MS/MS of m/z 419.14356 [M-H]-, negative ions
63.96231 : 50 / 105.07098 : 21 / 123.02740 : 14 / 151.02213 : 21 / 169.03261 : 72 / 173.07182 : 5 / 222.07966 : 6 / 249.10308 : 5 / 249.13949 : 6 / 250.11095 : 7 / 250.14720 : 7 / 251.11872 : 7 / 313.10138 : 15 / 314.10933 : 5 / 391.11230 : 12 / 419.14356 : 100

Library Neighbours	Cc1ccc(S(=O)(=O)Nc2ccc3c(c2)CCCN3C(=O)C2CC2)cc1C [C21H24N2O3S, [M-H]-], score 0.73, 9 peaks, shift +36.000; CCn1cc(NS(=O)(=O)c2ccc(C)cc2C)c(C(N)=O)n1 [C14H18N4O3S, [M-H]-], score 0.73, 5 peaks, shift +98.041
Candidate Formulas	C24H24N2O3S (+0.2 ppm), C17H29F4O3PS (-0.7 ppm), C27H20F4 (+1.7 ppm), C20H28F3O2PS (+2.1 ppm), C11H20F4N8O5 (+3.7 ppm); 95 CHNOPSFCl formulas within 5 ppm
Formula	C24H24N2O3S
Groups	amide; aniline nitrogen; sulfonamide; benzene ring
Smiles	c1c(C)ccc(C)c1S(=O)(=O)Nc1ccc2c(c1)CCCN2C(=O)c1ccccc1
Name	N-(1-benzoyl-1,2,3,4-tetrahydroquinolin-6-yl)-2,5-dimethylbenzene-1-sulfonamide
Instrument	Orbitrap ID-X, MSn scans merged into one pseudo-MS2
Collision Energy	NCE 20/40/60 merged
